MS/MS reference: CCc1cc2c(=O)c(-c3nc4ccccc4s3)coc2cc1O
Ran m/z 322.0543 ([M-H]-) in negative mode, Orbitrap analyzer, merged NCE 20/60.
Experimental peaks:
**MAJOR (over 30%)** 174.0005, 322.0529 [C18H12NO3S-]
**MODERATE (5 to 30%)** 119.0492 [C8H7O-], 173.0230 [C10H5O3-], 278.0261 [C16H8NO2S-], 306.0208 [C17H8NO3S-], 307.0287 [C17H9NO3S-]
**MINOR (up to 5%)** 163.0387 [C9H7O3-]
